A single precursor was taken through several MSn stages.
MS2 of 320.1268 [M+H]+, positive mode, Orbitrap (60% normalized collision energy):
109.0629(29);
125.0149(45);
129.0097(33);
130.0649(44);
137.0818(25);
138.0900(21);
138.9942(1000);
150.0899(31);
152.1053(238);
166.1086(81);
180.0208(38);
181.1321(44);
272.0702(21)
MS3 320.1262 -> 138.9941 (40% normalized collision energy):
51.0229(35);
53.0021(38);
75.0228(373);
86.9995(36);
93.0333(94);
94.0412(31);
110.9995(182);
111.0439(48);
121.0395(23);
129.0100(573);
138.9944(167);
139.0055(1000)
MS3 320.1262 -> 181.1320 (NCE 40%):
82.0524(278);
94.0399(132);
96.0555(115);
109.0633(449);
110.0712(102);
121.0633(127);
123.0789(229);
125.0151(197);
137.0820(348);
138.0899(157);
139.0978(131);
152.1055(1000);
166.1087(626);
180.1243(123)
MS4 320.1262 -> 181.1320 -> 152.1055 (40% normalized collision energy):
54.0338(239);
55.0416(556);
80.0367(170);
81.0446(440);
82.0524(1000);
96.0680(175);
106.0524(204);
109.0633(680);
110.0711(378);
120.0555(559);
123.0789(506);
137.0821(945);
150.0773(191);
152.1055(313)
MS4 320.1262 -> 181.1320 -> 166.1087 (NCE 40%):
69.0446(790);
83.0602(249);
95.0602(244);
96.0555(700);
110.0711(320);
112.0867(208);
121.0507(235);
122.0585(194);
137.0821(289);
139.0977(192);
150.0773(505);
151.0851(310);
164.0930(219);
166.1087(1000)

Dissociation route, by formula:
C15H19ClN5O+ -(C8H15N5)-> C7H4ClO+
C15H19ClN5O+ -(C7H4ClO)-> C8H15N5+ -(CH3N)-> C7H12N4+
C15H19ClN5O+ -(C7H4ClO)-> C8H15N5+ -(CH3)-> C7H12N5+
FORMULA	C15H18ClN5O
SMILES	CN(C)c1ncc(NC(=O)c2ccccc2Cl)c(N(C)C)n1
